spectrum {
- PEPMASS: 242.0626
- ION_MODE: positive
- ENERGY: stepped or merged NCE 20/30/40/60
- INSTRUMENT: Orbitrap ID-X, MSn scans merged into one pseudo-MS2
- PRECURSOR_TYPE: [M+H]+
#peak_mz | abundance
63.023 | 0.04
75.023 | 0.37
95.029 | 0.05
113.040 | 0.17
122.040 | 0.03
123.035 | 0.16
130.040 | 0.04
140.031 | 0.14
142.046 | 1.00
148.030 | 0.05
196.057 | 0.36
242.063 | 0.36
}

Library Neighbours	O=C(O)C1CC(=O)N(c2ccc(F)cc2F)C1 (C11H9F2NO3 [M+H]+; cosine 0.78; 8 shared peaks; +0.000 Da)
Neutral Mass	241.0550
Formula	C11H9F2NO3
Precursor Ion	C11H10F2NO3+
Smiles	O=C(O)C1CC(=O)N(c2c(F)cccc2F)C1
